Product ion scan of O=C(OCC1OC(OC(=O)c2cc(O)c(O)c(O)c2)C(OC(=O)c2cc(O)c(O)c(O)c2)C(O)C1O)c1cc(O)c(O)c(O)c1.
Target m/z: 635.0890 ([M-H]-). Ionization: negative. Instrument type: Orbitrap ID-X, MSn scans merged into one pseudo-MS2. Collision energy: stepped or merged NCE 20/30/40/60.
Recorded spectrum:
| 71.0137 | 5 | (C3H3O2-)
| 107.0138 | 18 | (C6H3O2-)
| 123.0087 | 17 | (C6H3O3-)
| 124.0165 | 29 | (C6H4O3-)
| 125.0243 | 74 | (C6H5O3-)
| 151.0036 | 8 | (C7H3O4-)
| 168.0062 | 6 | (C7H4O5-)
| 169.0140 | 100 | (C7H5O5-)
| 211.0243 | 8 | (C9H7O6-)
| 297.0598 | 5 | (C13H13O8-)
| 313.0547 | 34 | (C13H13O9-)
| 465.0666 | 4 | (C20H17O13-)
